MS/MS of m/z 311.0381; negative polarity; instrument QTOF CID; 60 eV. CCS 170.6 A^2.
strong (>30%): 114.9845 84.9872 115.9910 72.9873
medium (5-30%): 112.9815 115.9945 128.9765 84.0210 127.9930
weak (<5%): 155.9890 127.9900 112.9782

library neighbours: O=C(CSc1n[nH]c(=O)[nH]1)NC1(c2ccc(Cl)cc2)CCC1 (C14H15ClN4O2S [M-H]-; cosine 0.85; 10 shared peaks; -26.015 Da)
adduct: [M-H]-
neutral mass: 312.0448
candidate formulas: C10H7ClF2N8 (+1.1 ppm), C12H13ClN4O2S (+1.9 ppm), C13H5F5N4 (+6.2 ppm), C17H9FO5 (+6.3 ppm), C13H14ClN2O3P (+7.4 ppm); 83 CHNOPSFCl formulas within 10 ppm
formula: C12H13ClN4O2S
smiles: CN(Cc1ccc(Cl)cc1)C(=O)CSc1n[nH]c(=O)[nH]1
